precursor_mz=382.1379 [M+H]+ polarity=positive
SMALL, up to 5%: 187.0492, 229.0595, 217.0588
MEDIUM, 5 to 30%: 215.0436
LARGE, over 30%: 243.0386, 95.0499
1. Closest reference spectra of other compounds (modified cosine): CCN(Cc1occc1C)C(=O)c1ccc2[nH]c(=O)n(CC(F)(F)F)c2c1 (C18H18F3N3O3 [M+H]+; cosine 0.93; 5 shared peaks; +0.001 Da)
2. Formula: C18H18F3N3O3
3. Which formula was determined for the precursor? C18H19F3N3O3+
4. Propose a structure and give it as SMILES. CCN(Cc1occc1C)C(=O)c1ccc2c(c1)[nH]c(=O)n2CC(F)(F)F
5. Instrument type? Bruker timsTOF Pro 2
6. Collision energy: 40 eV
7. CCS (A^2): 188.1
